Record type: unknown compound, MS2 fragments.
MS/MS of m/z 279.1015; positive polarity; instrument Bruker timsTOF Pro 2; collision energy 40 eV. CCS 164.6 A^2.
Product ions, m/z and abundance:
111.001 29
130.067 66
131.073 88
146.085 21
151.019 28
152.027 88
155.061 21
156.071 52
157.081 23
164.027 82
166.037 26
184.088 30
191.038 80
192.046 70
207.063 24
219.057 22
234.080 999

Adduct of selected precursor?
[M+H]+
Proposed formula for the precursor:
C13H16ClN4O+
Calculated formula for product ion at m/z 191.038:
C10H8ClN2+
Which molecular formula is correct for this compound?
C13H15ClN4O
double_bond_equivalents:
8
Detected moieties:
amide, benzene ring, pyrazole, aryl chloride
Structure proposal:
Cc1cc(NC(C)C(N)=O)nn1-c1cccc(Cl)c1
